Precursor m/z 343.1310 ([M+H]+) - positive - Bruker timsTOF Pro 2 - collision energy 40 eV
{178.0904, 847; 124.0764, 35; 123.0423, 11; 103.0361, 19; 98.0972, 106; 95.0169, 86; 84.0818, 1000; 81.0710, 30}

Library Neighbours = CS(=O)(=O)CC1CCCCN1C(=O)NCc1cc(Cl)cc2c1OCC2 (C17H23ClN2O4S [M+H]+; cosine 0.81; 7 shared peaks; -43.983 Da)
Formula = C13H21F3N2O3S
Precursor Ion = C13H22F3N2O3S+
Diagnostic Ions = 84.0818 = tetrahydropyridinium (piperidine type)
Groups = sulfone; urea; piperidine; trifluoromethyl
Name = 2-(methanesulfonylmethyl)-N-[3-(trifluoromethyl)cyclobutyl]piperidine-1-carboxamide
Smiles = CS(=O)(=O)CC1CCCCN1C(=O)NC1CC(C(F)(F)F)C1
